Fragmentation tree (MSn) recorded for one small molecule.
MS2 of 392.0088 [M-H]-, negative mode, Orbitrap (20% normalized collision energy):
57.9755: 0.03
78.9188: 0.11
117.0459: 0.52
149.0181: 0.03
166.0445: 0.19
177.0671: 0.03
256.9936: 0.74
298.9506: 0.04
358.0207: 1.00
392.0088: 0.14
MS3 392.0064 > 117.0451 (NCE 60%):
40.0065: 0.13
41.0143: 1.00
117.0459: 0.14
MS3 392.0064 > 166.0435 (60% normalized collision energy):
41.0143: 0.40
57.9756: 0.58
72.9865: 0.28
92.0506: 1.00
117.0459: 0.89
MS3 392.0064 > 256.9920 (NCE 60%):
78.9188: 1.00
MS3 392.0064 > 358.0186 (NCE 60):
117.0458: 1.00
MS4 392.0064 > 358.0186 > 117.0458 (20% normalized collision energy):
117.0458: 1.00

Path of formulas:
C16H15BrN3O2S- -(C9H7BrO2)-> C7H8N3S-
C16H15BrN3O2S- -(C7H5NS)-> C9H10BrN2O2-
C16H15BrN3O2S- -(H2S)-> C16H13BrN3O2-
Question: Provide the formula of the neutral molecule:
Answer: C16H16BrN3O2S
Question: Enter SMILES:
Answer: COc1ccc(CC(=O)NNC(=S)Nc2ccccc2)cc1Br
